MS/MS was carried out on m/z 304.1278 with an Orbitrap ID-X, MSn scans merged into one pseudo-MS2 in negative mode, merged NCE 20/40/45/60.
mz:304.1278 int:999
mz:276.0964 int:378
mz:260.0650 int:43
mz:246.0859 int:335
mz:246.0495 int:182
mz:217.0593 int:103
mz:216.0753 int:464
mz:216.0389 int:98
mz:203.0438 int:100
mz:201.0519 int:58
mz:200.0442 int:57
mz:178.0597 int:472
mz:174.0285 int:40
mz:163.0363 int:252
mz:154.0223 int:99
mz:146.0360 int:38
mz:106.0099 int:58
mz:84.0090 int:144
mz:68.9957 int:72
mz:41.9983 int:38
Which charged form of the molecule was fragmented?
[M-H]-
Top-ranked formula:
C13H18F3N3O2
List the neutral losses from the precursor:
C2H4 (ethylene) to 276.0964
Compound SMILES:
COCC1(C(=O)Nc2c(C)c(C(F)(F)F)nn2C)CCC1
